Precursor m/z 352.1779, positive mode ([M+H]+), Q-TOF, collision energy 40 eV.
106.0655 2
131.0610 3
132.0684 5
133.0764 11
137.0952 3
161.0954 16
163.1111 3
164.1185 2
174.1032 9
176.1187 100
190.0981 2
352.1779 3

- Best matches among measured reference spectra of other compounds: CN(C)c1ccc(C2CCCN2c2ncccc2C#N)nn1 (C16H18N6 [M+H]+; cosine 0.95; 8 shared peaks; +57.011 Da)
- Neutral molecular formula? C19H21N5O2
- Identify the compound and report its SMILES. CN(C)c1ccc(C2CCCN2C(=O)COc2ccccc2C#N)nn1
